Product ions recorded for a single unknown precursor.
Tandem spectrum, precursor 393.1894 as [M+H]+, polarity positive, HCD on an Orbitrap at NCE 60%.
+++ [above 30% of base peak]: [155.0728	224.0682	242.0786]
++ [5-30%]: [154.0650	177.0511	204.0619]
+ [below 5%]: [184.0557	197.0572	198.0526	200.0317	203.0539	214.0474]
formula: C20H23F3N4O
smiles: O=C(c1ccc(C(F)(F)F)cc1N1CCCC1)N1CCC(c2cn[nH]c2)CC1
